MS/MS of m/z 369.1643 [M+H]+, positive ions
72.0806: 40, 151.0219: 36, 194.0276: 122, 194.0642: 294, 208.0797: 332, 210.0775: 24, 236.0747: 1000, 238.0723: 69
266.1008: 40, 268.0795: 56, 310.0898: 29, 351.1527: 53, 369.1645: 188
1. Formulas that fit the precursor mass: C26H21FO (-1.7 ppm), C21H24N2O2S (+3.2 ppm), C15H29O8P (-8.1 ppm), C11H25F4N4O3P (-8.2 ppm); 83 CHNOPSFCl formulas within 10 ppm
2. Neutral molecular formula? C21H24N2O2S
3. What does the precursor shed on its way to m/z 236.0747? C9H11N
4. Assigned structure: c12cc(NC(=O)c3ccccc3SCC(=O)NC(C)C)ccc1CCC2
5. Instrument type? Bruker timsTOF Pro 2
6. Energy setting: 20 eV
7. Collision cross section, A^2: 196.7
